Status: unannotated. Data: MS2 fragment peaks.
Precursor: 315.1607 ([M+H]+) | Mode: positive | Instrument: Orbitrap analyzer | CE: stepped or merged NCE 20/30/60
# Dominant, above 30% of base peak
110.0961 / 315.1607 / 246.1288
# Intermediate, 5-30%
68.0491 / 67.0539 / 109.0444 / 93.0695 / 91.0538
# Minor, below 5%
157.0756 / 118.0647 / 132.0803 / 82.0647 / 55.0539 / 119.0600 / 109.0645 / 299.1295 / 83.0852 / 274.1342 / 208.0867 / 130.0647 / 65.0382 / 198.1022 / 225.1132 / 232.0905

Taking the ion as [M+H]+, the neutral mass is 315.1607 - 1.0073 = 314.1534 Da.
Of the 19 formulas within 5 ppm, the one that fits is C17H19FN4O (-2.8 ppm, RDBE 10).
Interpretation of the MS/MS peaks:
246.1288 C15H17FNO+, loss of C2H3N3
110.0961 C7H12N+, loss of C10H8FN3O
109.0444 C7H6F+, loss of C10H14N4O; fluorobenzyl
93.0695 C7H9+, loss of C10H11FN4O
91.0538 C7H7+, loss of C10H13FN4O; benzyl/tropylium
68.0491 C4H6N+, loss of C13H14FN3O
67.0539 C5H7+, loss of C12H13FN4O
Possible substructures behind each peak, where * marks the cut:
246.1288 *C1CC2CCC(C1)N2C(=O)Cc1ccc(F)cc1
110.0961 *C1CC2CCC(C1)N2*
109.0444 *Cc1ccc(F)cc1
93.0695 *Cc1ccc(*)cc1
Formula C17H19FN4O - structure c1(CC(=O)N2C3CCC2CC(n2cncn2)C3)ccc(F)cc1.
Because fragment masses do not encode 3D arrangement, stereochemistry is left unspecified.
